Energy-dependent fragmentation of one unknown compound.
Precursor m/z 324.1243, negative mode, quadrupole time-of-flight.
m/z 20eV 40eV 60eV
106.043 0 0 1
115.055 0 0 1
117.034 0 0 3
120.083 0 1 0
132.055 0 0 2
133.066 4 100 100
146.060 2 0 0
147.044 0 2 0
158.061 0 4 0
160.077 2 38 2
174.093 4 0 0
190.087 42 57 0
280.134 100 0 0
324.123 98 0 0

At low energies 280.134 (C18H18NO2-) dominates the spectrum; 133.066 (C9H9O-) does so at high energies.
Adduct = [M-H]-
Fragments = 280.134 C18H18NO2-, 190.087 C11H12NO2-, 160.077 C10H10NO-, 133.066 C9H9O-
Formula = C19H19NO4
Smiles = C1(C(=O)N(C)Cc2ccc(C(=O)O)cc2)COc2ccccc2C1
